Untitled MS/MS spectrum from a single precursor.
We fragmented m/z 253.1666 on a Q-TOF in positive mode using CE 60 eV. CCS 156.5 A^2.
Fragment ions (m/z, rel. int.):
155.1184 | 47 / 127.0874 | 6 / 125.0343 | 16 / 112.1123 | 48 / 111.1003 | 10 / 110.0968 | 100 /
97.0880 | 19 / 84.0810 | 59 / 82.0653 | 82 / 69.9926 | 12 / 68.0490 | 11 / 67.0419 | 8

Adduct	[M+H]+
Formula	C12H20N4O2
Name	3-[(1-ethylpyrrolidin-3-yl)methyl]-1-(5-methyl-1,2-oxazol-3-yl)urea
Smiles	CCN1CCC(CNC(=O)Nc2cc(C)on2)C1
